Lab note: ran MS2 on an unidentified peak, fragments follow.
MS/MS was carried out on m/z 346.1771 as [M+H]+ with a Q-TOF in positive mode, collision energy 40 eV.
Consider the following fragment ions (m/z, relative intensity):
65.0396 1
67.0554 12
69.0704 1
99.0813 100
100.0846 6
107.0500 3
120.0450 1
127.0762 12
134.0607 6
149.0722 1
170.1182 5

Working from [M+H]+: M = 346.1771 - 1.0073 = 345.1698 Da.
Formula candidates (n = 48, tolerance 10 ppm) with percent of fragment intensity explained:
C15H24FN3O5 -0.5 ppm, 96%
C11H23N9O2S +0.8 ppm, 96%
C16H28NO5P -2.0 ppm, 96%
C18H23N3O4 +2.8 ppm, 96%
C13H24ClN7O2 +5.3 ppm, 96%
Fragment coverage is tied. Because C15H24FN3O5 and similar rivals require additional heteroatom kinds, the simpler C18H23N3O4 is chosen (+2.8 ppm; RDBE 9).
Peak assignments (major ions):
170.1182 C9H16NO2+, loss of C9H8N2O2
134.0607 C8H8NO+, loss of C10H16N2O3
127.0762 C7H11O2+, loss of C11H13N3O2
99.0813 C6H11O+, loss of C12H13N3O3
67.0554 C5H7+, loss of C13H17N3O4
Give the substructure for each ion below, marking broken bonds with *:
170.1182 *C(C)NC(=O)C1(COC)CCC1
127.0762 *C(=O)C1(COC)CCC1
99.0813 *C1(COC)CCC1
67.0554 *CC1(*)CCC1
This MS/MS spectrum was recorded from COCC1(C(=O)NC(C)c2nc(-c3ccccc3OC)no2)CCC1, which has the formula C18H23N3O4.
